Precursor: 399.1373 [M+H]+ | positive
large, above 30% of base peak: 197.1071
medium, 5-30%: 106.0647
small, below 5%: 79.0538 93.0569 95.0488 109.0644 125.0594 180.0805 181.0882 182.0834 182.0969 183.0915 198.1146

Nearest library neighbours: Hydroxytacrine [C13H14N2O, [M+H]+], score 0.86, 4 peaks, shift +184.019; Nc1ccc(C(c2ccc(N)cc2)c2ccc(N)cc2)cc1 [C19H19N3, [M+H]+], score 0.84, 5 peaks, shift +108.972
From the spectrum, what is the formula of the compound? C21H22N2O4S
Can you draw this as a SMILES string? COc1ccc(OC)c(S(=O)(=O)Nc2cccc(CCc3ccccn3)c2)c1
Instrument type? Orbitrap ID-X
CE: NCE 60%
